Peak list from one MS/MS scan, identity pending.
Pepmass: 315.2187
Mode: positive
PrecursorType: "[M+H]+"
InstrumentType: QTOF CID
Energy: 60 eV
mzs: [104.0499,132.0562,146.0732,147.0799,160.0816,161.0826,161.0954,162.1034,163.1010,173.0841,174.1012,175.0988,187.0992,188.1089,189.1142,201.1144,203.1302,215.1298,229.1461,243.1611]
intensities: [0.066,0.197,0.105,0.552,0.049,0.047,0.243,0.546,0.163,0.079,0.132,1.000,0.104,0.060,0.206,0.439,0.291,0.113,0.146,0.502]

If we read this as [M+H]+, the neutral should be 315.2187 - 1.0073 = 314.2114 Da.
10 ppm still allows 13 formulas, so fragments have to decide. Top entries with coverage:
C15H27FN4O2 -1.2 ppm, 10%
C18H26N4O +2.4 ppm, 90%
C8H24F2N10O +3.7 ppm, 15%
C13H26F4N4 +6.6 ppm, 10%
C11H23FN10 +7.3 ppm, 40%
Going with C18H26N4O here - most fragments fit it, +2.4 ppm off, RDBE 8.
How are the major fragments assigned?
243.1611 C14H19N4+, loss of C4H8O
229.1461 C13H17N4+, loss of C5H10O
215.1298 C12H15N4+, loss of C6H12O
203.1302 C11H15N4+, loss of C7H12O
201.1144 C11H13N4+, loss of C7H14O
189.1142 C10H13N4+, loss of C8H14O
175.0988 C9H11N4+, loss of C9H16O
174.1012 C10H12N3+, loss of C8H15NO
132.0562 C7H6N3+, loss of C11H21NO
We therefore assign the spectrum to Cn1nc(C)c2c(N3CCCC(OC4CCC4)CC3)ccnc21, a compound of formula C18H26N4O.
